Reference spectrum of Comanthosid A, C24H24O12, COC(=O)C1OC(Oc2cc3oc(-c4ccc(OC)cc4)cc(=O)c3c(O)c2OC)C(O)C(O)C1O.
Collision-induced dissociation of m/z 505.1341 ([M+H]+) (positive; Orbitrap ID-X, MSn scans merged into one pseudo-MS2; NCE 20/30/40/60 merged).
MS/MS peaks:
m/z 55.018,31 [C3H3O+] 56.026,49 [C3H4O+] 66.010,58 [C4H2O+] 68.997,49 [C3HO2+] 71.013,35 [C3H3O2+] 84.021,99 [C4H4O2+] 112.015,134 [C5H4O3+] 132.057,20 133.065,54 135.044,94 140.010,156 [C6H4O4+] 168.005,527 186.016,71 257.045,51 300.063,999 [C16H12O6+] 315.086,901 [C17H15O6+].
